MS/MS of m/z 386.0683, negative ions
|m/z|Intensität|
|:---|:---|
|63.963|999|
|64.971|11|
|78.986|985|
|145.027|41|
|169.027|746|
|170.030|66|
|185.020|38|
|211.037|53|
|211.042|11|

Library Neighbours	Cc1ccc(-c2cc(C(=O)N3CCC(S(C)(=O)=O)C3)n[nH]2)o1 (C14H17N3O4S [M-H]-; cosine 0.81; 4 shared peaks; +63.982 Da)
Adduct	[M-H]-
Neutral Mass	387.0752
Formula	C17H16F3NO4S
Precursor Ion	C17H15F3NO4S-
Smiles	CC1(NC(=O)c2ccc(-c3cccc(C(F)(F)F)c3)o2)CCS(=O)(=O)C1
Instrument	Bruker timsTOF Pro 2
Collision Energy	60 eV
Ccs	191.6
